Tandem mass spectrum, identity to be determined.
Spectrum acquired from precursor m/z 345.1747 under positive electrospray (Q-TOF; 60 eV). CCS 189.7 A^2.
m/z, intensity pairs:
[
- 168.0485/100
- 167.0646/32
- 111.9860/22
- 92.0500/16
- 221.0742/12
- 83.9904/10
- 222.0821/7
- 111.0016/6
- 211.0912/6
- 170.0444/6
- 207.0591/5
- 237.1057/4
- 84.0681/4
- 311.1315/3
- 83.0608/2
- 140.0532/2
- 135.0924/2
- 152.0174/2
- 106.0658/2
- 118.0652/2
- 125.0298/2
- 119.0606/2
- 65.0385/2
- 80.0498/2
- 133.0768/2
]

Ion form [M+H]+; neutral M computed as 345.1747 - 1.0073 = 344.1674.
Within 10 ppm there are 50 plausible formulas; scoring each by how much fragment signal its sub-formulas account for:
C18H24N4OS +1.0 ppm, 98%
C15H25FN4O2S -2.3 ppm, 99%
C16H29N2O2PS -3.8 ppm, 97%
C15H22F2N4O3 +4.1 ppm, 90%
C11H21FN10S +5.5 ppm, 90%
Equal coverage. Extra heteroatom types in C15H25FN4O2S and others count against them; C18H24N4OS stands (+1.0 ppm, RDBE 9).
Taking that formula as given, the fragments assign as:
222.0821 C11H14N2OS+, loss of C7H11N2
221.0742 C11H13N2OS+, loss of C7H12N2
168.0485 C8H10NOS+, loss of C10H15N3
167.0646 C8H11N2S+, loss of C10H14N2O
111.9860 C4H2NOS+, loss of C14H23N3
92.0500 C6H6N+, loss of C12H19N3OS
83.9904 C3H2NS+, loss of C15H23N3O
Substructure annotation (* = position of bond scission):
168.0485 *C(=O)c1csc(C(C)(C)C)n1
111.9860 *C(=O)c1csc(*)n1
92.0500 *Cc1ccccn1
83.9904 *c1csc(*)n1
Verdict: c1(C(C)(C)C)nc(C(=O)N2CCN(Cc3ccccn3)CC2)cs1 (formula C18H24N4OS).
